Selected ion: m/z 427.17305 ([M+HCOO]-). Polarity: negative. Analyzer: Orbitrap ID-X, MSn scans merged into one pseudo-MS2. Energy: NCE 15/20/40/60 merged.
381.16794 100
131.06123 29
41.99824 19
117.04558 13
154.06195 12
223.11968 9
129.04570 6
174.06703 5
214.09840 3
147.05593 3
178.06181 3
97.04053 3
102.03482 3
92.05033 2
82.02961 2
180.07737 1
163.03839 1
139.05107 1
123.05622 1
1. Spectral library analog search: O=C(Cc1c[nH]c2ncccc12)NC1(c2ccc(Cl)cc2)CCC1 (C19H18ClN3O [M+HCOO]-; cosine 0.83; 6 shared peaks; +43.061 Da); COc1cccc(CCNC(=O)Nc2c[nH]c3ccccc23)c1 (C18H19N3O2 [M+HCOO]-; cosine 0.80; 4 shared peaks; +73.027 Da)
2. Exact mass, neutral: 382.1753
3. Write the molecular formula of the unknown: C19H22N6O3
4. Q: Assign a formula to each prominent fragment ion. 381.16794 C19H21N6O3-, 223.11968 C10H15N4O2-, 174.06703 C9H8N3O-, 154.06195 C6H8N3O2-, 131.06123 C8H7N2-, 129.04570 C8H5N2-, 117.04558 C7H5N2-, 41.99824 CNO-
5. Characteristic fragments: 41.99824 = cyanate
6. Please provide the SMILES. Cn1c(N2CCC(NC(=O)Cn3cnc4ccccc43)C2)cc(=O)n(C)c1=O
